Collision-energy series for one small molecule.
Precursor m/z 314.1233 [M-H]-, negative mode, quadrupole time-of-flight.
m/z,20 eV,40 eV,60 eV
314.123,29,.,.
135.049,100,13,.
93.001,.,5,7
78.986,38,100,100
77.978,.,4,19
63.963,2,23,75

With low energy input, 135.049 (C5H11O2S-) is the prominent product ion; with high energy input, 78.986 (CH3O2S-) is.
{"fragments": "135.049 C5H11O2S-; 78.986 CH3O2S-; 77.978 CH2O2S-; 63.963 O2S-", "formula": "C15H22FNO3S", "smiles": "CC(C)CS(=O)(=O)CC(=O)NC(C)(C)c1cccc(F)c1"}
